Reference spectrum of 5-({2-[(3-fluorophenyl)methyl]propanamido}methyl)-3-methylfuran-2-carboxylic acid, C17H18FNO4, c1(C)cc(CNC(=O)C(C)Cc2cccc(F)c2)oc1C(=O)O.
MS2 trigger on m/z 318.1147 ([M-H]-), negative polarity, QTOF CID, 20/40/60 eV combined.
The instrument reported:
{148.032 (I=14) = C9H5FO-; 163.057 (I=34) = C10H8FO-; 180.083 (I=100) = C10H11FNO-; 205.088 (I=4); 209.094 (I=6); 254.119 (I=15) = C16H16NO2-; 274.126 (I=99) = C16H17FNO2-}
